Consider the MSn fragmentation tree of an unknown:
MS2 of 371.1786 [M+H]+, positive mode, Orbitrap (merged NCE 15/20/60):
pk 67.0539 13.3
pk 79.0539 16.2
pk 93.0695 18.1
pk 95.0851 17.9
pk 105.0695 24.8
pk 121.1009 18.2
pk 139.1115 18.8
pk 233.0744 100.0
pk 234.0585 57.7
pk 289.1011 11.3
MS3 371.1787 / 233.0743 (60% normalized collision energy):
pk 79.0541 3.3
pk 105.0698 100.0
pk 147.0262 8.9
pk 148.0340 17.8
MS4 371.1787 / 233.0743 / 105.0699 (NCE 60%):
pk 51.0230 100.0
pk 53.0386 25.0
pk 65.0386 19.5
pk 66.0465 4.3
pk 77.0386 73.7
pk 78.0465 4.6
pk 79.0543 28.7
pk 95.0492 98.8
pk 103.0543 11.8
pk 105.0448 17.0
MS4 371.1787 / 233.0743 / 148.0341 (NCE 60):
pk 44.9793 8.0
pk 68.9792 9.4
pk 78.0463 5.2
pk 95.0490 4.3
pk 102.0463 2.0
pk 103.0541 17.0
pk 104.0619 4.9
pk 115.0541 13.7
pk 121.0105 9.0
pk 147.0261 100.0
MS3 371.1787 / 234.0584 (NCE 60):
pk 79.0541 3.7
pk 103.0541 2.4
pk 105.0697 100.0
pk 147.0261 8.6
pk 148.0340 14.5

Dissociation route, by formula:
C21H27N2O2S+, minus C9H14O gives C12H13N2OS+, minus C4H4N2OS gives C8H9+
C21H27N2O2S+, minus C9H15N gives C12H12NO2S+
Neutral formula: C21H26N2O2S. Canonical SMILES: Cc1ccc(Cc2nc(C(=O)NC3CCOC4(CCCC4)C3)cs2)cc1.
